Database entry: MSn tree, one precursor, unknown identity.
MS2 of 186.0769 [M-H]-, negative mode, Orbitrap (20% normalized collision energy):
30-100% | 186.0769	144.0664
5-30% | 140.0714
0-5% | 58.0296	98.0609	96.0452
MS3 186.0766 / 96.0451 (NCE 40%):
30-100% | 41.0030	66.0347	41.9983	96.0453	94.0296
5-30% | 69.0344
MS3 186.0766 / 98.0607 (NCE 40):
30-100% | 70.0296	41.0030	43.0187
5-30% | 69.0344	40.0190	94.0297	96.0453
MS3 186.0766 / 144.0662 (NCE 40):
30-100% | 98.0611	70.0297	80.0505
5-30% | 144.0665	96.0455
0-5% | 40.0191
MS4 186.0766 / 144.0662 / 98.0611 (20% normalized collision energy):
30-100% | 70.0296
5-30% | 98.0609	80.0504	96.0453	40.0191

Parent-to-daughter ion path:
C8H12NO4-, minus C3H6O3 gives C5H6NO-
C8H12NO4-, minus C3H4O3 gives C5H8NO-
C8H12NO4-, minus C2H2O gives C6H10NO3-, minus CH2O2 gives C5H8NO-
Formula: C8H13NO4
Smiles: CC(=O)N1CCCC(O)(C(=O)O)C1
Name: 1-acetyl-3-hydroxypiperidine-3-carboxylic acid
